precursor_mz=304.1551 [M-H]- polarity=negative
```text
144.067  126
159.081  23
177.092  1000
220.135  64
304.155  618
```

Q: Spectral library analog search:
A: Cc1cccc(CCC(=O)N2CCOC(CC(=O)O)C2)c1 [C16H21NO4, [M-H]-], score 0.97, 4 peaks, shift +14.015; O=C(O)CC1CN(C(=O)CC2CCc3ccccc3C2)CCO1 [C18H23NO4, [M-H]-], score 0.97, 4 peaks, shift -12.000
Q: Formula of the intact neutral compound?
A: C17H23NO4
Q: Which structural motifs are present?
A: carboxylic acid; amide; benzene ring; morpholine
Q: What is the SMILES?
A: Cc1ccccc1C(C)CC(=O)N1CCOC(CC(=O)O)C1
Q: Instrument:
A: Bruker timsTOF Pro 2
Q: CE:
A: 20 eV
Q: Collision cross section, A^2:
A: 184.7
